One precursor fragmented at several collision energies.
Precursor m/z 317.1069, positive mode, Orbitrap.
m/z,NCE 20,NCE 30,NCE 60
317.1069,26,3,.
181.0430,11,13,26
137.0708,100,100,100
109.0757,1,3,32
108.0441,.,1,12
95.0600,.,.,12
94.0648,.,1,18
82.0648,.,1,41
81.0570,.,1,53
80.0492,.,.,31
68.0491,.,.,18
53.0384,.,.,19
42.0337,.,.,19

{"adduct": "[M+H]+", "formula": "C15H16N4O2S", "smiles": "COc1ncc(Cn2cnc3sc(C)c(C)c3c2=O)c(C)n1"}
